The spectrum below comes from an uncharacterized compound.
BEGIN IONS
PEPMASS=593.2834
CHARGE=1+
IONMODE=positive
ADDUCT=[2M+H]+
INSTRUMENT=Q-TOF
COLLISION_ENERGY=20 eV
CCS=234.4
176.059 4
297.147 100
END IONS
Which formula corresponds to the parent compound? C15H16N6O. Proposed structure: CCc1ccccc1NC(=O)CNc1nccn2cnnc12.
